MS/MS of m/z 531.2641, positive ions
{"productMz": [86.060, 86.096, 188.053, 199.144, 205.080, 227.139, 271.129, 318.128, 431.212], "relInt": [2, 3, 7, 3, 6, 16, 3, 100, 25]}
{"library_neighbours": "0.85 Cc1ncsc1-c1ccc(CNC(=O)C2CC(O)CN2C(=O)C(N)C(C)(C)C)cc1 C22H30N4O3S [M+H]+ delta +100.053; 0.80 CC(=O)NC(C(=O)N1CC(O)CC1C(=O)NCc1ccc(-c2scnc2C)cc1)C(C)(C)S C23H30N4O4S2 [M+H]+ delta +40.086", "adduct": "[M+H]+", "neutral_mass": "530.2563", "formula": "C27H38N4O5S", "fragments": "431.212 C22H31N4O3S+, 227.139 C11H19N2O3+, 188.053 C11H10NS+", "neutral_losses": "C5H8O2 (a Boc group, as isobutene + CO2) to 431.212", "smiles": "Cc1ncsc1-c1ccc(CNC(=O)C2CC(O)CN2C(=O)C(NC(=O)OC(C)(C)C)C(C)(C)C)cc1", "name": "(S,R,S)-AHPC-Boc", "instrument": "Orbitrap ID-X", "collision_energy": "NCE 20%"}
